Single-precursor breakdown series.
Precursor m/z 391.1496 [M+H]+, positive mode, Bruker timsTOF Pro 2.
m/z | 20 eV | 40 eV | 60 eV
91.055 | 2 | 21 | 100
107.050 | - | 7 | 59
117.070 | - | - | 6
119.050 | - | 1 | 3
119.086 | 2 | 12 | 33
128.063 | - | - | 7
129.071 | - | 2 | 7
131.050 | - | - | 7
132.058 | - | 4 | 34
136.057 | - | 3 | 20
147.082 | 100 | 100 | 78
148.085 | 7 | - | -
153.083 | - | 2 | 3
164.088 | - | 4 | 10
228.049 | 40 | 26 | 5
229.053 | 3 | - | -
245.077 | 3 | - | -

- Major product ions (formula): 228.049 C10H11FNO2S+; 136.057 C8H7FN+
- Neutral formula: C20H23FN2O3S
- 2D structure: C1CCOc2ccccc2C1NCc1ccc(N2CCCS2(=O)=O)c(F)c1
